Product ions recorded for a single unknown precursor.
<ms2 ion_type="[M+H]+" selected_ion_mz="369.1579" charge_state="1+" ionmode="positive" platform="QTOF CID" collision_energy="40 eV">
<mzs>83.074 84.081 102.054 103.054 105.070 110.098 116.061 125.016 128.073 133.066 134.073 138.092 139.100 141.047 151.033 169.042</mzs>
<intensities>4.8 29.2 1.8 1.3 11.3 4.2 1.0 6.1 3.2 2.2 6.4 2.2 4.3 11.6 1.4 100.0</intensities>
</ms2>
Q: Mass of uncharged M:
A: 368.1503
Q: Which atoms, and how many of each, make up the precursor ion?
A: C18H26ClN2O4+
Q: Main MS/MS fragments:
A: 169.042 C9H10ClO+, 141.047 C8H10Cl+, 125.016 C7H6Cl+, 105.070 C8H9+, 84.081 C5H10N+
Q: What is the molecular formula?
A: C18H25ClN2O4
Q: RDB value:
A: 7
Q: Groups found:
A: carboxylic acid; amide; tertiary amine; benzene ring; piperidine; aryl chloride
Q: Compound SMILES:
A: Cc1ccc(Cl)c(OC(C)C(=O)N2CCC(N(C)CC(=O)O)CC2)c1
